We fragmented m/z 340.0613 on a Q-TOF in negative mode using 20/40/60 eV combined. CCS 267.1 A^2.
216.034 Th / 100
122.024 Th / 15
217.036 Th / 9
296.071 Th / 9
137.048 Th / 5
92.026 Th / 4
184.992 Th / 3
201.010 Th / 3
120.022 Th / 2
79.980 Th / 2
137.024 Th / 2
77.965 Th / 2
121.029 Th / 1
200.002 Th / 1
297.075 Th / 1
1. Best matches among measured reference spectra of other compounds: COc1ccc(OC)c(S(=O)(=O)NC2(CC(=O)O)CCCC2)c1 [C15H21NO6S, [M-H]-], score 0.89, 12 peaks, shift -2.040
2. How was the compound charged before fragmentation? [M-H]-
3. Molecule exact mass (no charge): 341.0682
4. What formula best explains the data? C13H15N3O6S
5. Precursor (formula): C13H14N3O6S-
6. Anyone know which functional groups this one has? carboxylic acid, methoxy, sulfonamide, benzene ring, pyrazole
7. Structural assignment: COc1ccc(OC)c(S(=O)(=O)Nc2cc(C(=O)O)n(C)n2)c1
